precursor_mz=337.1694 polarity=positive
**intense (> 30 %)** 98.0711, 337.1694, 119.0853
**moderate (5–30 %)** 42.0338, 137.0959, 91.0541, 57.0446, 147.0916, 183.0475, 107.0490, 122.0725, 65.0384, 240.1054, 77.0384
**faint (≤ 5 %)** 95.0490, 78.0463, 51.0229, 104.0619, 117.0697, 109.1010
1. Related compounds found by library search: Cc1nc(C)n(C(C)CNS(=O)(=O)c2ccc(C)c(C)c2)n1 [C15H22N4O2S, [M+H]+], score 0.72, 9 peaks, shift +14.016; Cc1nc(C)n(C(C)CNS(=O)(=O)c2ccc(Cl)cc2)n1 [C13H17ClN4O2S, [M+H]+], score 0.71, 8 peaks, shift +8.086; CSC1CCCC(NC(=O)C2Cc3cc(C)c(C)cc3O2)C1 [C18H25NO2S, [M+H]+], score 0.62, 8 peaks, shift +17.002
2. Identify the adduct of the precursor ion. [M+H]+
3. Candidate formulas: C16H30ClO3P (0.0 ppm), C16H24N4O2S (+0.4 ppm), C13H22F6N2O (-4.5 ppm), C14H29N2O3PS (-4.5 ppm); 21 CHNOPSFCl formulas within 5 ppm
4. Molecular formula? C16H24N4O2S
5. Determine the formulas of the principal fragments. 240.1054 C12H18NO2S+, 183.0475 C9H11O2S+, 119.0853 C9H11+, 117.0697 C9H9+, 104.0619 C8H8+, 98.0711 C4H8N3+, 77.0384 C6H5+
6. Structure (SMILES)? Cc1cc(C)c(S(=O)(=O)NCC(C)n2nc(C)nc2C)c(C)c1
7. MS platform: Orbitrap ID-X, MSn scans merged into one pseudo-MS2
8. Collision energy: stepped or merged NCE 20/30/40/60
